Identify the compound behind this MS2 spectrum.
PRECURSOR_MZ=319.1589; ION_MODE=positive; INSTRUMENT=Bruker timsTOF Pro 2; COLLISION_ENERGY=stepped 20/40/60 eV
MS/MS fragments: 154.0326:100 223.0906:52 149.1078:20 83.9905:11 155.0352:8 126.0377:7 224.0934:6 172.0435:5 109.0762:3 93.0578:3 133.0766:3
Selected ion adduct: [M+H]+
Which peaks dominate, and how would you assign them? 223.0906 C11H15N2OS+; 154.0326 C7H8NOS+; 149.1078 C9H13N2+; 126.0377 C6H8NS+; 83.9905 C3H2NS+
Assignment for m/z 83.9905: C3H2NS+
Predicted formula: C16H22N4OS
Compound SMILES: Cc1nn(C)cc1C1CCCN1C(=O)c1csc(C(C)C)n1
